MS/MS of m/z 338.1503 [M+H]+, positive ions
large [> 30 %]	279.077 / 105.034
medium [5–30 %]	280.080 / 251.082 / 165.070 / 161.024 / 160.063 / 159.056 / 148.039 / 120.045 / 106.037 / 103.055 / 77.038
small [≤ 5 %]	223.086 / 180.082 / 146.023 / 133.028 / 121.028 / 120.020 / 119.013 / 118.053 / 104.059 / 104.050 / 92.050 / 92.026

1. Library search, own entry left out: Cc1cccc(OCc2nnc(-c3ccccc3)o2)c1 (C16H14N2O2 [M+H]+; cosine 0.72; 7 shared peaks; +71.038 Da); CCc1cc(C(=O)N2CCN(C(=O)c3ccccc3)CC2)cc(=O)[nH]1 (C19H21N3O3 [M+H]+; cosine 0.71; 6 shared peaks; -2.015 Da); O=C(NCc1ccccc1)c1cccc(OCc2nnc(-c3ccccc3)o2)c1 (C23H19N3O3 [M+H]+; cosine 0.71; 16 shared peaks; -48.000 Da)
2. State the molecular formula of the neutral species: C19H19N3O3
3. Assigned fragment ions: 279.077 C16H11N2O3+, 251.082 C15H11N2O2+, 160.063 C9H8N2O+, 159.056 C9H7N2O+, 148.039 C8H6NO2+, 120.045 C7H6NO+, 105.034 C7H5O+, 77.038 C6H5+
4. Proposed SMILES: CCN(C)C(=O)c1cccc(OCc2nnc(-c3ccccc3)o2)c1
5. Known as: N-ethyl-N-methyl-3-[(5-phenyl-1,3,4-oxadiazol-2-yl)methoxy]benzamide
6. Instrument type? Bruker timsTOF Pro 2
7. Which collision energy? 40 eV
8. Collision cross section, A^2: 181.0
